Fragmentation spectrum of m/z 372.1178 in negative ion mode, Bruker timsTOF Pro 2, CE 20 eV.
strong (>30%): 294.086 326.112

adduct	[M+HCOO]-
candidate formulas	C15H16F3N3O2 (+0.4 ppm), C18H18FN3S (-2.9 ppm), C17H17N3O4 (-7.1 ppm), C15H22ClN3OS (+7.3 ppm), C21H14FN3 (+7.4 ppm); 52 CHNOPSFCl formulas within 10 ppm
formula	C15H16F3N3O2
precursor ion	C16H17F3N3O4-
fragments	326.112 C15H15F3N3O2-, 294.086 C14H11F3N3O-
rdbe	8
smiles	COCC(NC(=O)c1cnn(C)c1)c1cccc(C(F)(F)F)c1
